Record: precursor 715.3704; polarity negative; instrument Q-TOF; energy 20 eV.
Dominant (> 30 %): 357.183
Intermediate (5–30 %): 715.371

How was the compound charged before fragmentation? [2M-H]-
Mass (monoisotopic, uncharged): 358.1893
Which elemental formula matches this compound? C20H26N2O4
The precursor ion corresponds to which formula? C40H51N4O8-
Label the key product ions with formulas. 357.183 C20H25N2O4-
Sum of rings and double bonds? 9
